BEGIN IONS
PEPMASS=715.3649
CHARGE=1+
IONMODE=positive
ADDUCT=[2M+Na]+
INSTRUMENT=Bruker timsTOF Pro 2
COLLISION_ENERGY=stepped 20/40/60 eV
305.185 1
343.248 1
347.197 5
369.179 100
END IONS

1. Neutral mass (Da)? 346.1893
2. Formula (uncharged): C19H26N2O4
3. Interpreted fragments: 369.179 C19H26N2NaO4+
4. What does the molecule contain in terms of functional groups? amide, methoxy, benzene ring, piperidine, morpholine
5. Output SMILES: C1CN(C(C)=O)CC(C(=O)N2CCC(c3ccc(OC)cc3)CC2)O1
